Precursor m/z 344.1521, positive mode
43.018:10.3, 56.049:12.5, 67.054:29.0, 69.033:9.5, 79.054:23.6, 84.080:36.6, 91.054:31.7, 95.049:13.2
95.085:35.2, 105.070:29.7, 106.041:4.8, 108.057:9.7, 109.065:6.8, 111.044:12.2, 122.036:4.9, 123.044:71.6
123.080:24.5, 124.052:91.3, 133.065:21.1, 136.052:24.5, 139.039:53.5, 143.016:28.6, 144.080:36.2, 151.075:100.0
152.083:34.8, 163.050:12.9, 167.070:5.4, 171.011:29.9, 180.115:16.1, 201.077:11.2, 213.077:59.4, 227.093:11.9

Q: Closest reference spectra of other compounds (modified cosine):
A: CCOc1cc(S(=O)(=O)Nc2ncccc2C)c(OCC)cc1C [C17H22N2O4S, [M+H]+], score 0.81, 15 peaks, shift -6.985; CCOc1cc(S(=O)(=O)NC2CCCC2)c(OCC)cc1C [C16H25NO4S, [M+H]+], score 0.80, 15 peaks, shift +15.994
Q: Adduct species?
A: [M+H]+
Q: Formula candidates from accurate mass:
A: C16H25NO5S (-1.5 ppm), C14H19F2N5O3 (-2.3 ppm), C14H22ClF4N3 (+2.9 ppm); 24 CHNOPSFCl formulas within 5 ppm
Q: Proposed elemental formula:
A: C16H25NO5S
Q: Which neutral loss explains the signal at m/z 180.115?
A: C5H10NO3S
Q: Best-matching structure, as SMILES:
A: CCOc1cc(S(=O)(=O)NCC2CCCO2)c(OCC)cc1C
Q: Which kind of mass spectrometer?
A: Orbitrap ID-X
Q: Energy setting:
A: NCE 60%
